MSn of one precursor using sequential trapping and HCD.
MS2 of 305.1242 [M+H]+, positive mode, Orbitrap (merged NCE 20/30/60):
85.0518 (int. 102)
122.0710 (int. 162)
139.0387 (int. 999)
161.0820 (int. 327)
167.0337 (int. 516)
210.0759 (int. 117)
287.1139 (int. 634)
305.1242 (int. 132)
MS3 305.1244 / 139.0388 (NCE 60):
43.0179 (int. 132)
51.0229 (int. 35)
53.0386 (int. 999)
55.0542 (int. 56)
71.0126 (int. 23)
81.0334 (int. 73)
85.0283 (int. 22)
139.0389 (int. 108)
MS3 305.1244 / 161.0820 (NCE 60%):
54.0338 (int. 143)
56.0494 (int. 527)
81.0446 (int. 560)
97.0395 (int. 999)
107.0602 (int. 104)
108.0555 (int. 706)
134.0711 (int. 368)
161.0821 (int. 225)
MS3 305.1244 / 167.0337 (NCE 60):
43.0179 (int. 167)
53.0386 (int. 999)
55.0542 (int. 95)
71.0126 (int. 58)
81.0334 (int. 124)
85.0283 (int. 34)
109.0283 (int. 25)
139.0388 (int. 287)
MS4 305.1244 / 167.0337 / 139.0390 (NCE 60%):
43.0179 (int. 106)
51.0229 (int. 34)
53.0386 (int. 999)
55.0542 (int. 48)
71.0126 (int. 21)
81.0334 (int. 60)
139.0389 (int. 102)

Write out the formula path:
C14H17N4O4+, minus C7H10N4O gives C7H7O3+
C14H17N4O4+, minus C6H8O4 gives C8H9N4+
C14H17N4O4+, minus C6H10N4 gives C8H7O4+, minus CO gives C7H7O3+
Question: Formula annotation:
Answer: C14H16N4O4
Question: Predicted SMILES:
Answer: Cc1cc(=O)c(OCC(=O)NCCNc2ncccn2)co1
